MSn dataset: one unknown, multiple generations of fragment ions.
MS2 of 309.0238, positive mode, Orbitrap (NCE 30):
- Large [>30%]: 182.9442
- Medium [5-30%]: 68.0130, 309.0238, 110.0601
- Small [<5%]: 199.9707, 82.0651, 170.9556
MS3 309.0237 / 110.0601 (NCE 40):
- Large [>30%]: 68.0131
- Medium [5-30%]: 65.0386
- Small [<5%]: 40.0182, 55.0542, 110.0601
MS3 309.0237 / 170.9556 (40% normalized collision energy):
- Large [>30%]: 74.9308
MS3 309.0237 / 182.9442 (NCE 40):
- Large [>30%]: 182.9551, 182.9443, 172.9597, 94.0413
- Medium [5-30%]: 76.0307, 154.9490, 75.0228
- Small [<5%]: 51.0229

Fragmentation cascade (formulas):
C13H14BrN2O2+, minus C7H6BrNO gives C6H8NO+
C13H14BrN2O2+, minus C6H10N2O gives C7H4BrO+
1. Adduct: [M+H]+
2. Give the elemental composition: C13H13BrN2O2
3. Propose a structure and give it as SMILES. O=C1C=C(NNC(=O)c2ccccc2Br)CCC1
